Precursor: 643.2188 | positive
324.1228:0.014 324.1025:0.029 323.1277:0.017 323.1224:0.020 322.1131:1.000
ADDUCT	[2M+H]+
NEUTRAL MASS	321.1060
FORMULA	C14H16FN5OS
FRAGMENTS	322.1131 C14H17FN5OS+
INSTRUMENT	Bruker timsTOF Pro 2
COLLISION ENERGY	20 eV
CCS	239.0
